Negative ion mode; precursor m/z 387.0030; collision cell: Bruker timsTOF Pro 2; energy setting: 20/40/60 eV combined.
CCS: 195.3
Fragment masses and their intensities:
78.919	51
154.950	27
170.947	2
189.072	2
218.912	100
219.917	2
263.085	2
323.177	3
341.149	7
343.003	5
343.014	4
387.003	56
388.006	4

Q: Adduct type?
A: [M-H]-
Q: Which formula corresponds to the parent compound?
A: C14H17BrN2O4S
Q: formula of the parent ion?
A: C14H16BrN2O4S-
Q: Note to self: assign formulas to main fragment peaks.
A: 218.912 C6H4BrO2S-; 154.950 C6H4Br-; 78.919 Br-
Q: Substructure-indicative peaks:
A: 78.919 = bromide
Q: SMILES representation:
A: O=C(O)c1ccc(S(=O)(=O)N2CCN(C3CC3)CC2)c(Br)c1
Q: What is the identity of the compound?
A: 3-bromo-4-[(4-cyclopropylpiperazin-1-yl)sulfonyl]benzoic acid
